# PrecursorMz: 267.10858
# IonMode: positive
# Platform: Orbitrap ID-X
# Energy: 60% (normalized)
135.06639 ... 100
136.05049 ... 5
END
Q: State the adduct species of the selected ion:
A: [M+H]+
Q: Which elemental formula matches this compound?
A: C11H14N4O4
Q: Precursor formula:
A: C11H15N4O4+
Q: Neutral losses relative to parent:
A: C5H8O4 (an anhydropentose) to 135.06639
Q: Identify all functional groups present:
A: alcohol; pyridine; imidazole
Q: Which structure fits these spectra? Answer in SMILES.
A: Nc1nccc2c1ncn2C1OC(CO)C(O)C1O
